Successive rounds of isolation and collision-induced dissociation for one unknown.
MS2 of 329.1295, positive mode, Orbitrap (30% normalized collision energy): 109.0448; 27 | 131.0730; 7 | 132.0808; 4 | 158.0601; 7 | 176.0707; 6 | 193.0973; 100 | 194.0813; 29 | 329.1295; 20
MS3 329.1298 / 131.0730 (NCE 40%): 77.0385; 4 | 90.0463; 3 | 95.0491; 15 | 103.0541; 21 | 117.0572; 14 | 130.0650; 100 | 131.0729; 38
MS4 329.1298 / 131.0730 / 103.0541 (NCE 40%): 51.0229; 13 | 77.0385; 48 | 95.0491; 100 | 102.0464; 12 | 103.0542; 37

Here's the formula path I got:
C18H18FN2O3+, minus C9H9FNO3 gives C9H9N+, minus CH2N gives C8H7+
1. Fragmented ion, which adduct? [M+H]+
2. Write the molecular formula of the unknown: C18H17FN2O3
3. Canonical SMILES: O=C(Cc1ccc(F)cc1)NCc1ccc(C(=O)O)c(C2CC2)n1
